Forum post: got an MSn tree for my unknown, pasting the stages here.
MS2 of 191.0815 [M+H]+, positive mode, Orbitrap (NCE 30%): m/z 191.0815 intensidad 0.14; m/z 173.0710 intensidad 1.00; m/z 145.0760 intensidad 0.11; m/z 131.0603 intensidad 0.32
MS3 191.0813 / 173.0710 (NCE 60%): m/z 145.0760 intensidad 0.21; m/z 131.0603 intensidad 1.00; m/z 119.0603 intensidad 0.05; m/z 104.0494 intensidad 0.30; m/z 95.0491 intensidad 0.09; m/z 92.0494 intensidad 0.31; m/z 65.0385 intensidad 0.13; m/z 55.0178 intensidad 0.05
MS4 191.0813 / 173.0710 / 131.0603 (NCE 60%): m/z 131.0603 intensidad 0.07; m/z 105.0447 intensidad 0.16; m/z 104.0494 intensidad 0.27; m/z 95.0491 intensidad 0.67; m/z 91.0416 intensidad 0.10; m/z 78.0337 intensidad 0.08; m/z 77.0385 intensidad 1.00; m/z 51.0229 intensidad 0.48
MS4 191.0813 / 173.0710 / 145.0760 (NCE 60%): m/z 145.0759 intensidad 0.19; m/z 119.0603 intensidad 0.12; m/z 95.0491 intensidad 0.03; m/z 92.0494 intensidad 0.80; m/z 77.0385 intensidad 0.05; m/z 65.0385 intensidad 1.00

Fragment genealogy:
C10H11N2O2+, minus H2O gives C10H9N2O+, minus C2H2O gives C8H7N2+
C10H11N2O2+, minus H2O gives C10H9N2O+, minus CO gives C9H9N2+
Based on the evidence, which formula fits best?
C10H10N2O2
Best-matching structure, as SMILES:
O=C(O)CCc1nc2ccccc2[nH]1
Chemical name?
Procodazole
